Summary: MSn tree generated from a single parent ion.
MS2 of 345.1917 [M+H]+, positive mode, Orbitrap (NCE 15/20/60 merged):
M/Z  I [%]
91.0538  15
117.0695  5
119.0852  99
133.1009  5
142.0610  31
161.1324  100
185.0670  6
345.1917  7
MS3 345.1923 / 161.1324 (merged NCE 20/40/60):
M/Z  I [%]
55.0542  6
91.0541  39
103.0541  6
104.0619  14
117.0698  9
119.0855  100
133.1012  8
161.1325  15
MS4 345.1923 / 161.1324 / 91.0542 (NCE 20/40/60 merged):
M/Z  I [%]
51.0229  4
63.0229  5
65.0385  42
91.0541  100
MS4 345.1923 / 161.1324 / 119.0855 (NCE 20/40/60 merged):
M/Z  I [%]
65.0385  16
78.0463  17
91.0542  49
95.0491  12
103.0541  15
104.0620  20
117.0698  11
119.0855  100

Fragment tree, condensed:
C18H25N4O3+, minus C6H8N4O3 gives C12H17+, minus C5H10 gives C7H7+
C18H25N4O3+, minus C6H8N4O3 gives C12H17+, minus C3H6 gives C9H11+
{"formula": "C18H24N4O3", "smiles": "CCc1ccc(C(NC(=O)N2CC3(C2)NC(=O)NC3=O)C(C)C)cc1"}
